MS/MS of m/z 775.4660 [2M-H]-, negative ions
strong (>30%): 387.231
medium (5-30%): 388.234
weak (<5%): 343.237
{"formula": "C22H32N2O4", "fragments": "387.231 C22H31N2O4-", "rdbe": "8", "instrument": "Bruker timsTOF Pro 2", "collision_energy": "stepped 20/40/60 eV", "ccs": "284.5"}
